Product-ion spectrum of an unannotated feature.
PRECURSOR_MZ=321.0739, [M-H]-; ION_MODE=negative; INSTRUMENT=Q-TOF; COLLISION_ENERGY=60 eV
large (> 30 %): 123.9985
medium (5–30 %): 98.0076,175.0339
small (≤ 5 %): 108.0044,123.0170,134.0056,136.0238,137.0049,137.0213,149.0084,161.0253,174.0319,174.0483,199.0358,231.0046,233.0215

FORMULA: C15H18N2O2S2
GROUPS: amide, thioether, benzene ring, thiazole
NAME: N-[(2-methyl-1,3-thiazol-5-yl)methyl]-2-[4-(methylsulfanyl)phenoxy]propanamide
SMILES: CSc1ccc(OC(C)C(=O)NCc2cnc(C)s2)cc1
